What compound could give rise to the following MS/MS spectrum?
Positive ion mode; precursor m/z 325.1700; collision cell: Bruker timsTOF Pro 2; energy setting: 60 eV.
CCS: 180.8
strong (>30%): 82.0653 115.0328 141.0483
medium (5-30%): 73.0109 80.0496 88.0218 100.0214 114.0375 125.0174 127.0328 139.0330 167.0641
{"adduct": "[M+H]+", "formula": "C15H24N4O2S", "groups": "amide; tertiary amine; aniline nitrogen; piperazine; morpholine; thiazole", "smiles": "Cc1csc(N2CCN(CC(=O)N3CCOC(C)C3)CC2)n1"}
